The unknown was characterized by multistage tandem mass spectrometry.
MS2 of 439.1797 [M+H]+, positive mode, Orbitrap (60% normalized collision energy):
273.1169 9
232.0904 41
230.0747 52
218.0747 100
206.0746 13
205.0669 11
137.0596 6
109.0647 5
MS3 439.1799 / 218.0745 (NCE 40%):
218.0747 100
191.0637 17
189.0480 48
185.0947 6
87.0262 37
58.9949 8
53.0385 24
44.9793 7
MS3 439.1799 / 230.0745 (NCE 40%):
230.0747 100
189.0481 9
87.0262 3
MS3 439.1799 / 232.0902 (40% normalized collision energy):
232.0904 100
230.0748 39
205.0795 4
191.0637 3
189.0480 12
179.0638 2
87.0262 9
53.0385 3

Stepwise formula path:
C23H27N4O3S+, minus C12H15NO3 gives C11H12N3S+
C23H27N4O3S+, minus C11H15NO3 gives C12H12N3S+
C23H27N4O3S+, minus C11H13NO3 gives C12H14N3S+
- Neutral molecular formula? C23H26N4O3S
- So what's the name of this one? 1-{4-[5-(4,5-DIMETHYL-1,3-THIAZOL-2-YL)PYRIDIN-2-YL]PIPERAZIN-1-YL}-2-(4-METHOXYPHENOXY)ETHAN-1-ONE
- Molecular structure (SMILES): COc1ccc(OCC(=O)N2CCN(c3ccc(-c4nc(C)c(C)s4)cn3)CC2)cc1
